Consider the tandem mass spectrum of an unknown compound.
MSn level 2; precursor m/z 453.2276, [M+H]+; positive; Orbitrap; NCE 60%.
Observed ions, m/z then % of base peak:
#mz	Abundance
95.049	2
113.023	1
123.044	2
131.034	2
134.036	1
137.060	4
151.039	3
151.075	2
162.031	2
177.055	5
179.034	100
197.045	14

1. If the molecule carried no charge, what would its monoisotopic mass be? 452.2199
2. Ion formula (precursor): C27H33O6+
3. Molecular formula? C27H32O6
4. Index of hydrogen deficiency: 12
5. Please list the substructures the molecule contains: ketone; phenol; methoxy; benzene ring; prenyl
6. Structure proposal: C=C(C)C(CC=C(C)C)Cc1c(O)cc(OC)c2c1OC(c1ccc(O)cc1OC)CC2=O
7. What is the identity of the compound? (2S)-2'-methoxykurarinone
